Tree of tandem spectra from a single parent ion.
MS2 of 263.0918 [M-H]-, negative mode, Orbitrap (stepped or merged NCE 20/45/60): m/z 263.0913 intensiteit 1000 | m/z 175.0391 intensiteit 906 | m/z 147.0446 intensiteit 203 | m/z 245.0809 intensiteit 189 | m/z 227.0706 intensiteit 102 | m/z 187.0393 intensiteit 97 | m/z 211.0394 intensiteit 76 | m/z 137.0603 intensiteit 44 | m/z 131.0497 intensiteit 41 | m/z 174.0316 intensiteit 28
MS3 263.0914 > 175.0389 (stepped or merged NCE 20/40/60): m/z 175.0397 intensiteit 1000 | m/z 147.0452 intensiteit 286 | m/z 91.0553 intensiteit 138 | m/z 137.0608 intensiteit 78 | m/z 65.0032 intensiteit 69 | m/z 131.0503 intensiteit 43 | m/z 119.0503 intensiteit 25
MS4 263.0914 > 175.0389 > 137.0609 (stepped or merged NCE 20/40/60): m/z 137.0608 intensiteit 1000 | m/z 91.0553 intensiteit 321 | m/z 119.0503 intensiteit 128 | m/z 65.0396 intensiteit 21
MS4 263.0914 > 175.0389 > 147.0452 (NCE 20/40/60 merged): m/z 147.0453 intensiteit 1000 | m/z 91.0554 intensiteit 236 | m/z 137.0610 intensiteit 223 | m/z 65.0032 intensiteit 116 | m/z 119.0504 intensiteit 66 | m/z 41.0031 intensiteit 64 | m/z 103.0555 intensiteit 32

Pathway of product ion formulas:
C14H15O5- -(C4H8O2)-> C10H7O3- -(CO)-> C9H7O2-
Q: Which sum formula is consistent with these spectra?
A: C14H16O5
Q: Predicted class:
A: Phenylpropanoids and polyketides > Coumarins and derivatives
Q: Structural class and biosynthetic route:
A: Shikimates and Phenylpropanoids; Coumarins
Q: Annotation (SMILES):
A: CC(C)(O)C(O)Cc1cc2ccc(=O)oc2cc1O
Q: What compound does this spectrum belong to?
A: (+)-Peusedanol
Q: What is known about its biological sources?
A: Peucedanum japonicum
